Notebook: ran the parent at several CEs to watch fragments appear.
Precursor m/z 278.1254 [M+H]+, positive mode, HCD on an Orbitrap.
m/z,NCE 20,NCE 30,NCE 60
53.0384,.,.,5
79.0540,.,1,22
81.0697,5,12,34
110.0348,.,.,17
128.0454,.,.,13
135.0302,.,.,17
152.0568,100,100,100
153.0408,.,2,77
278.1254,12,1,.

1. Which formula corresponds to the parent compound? C12H15N5O3
2. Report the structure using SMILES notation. C=C1C(CO)C(O)CC1n1cnc2c(=O)nc(N)[nH]c21
3. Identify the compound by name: Entecavir
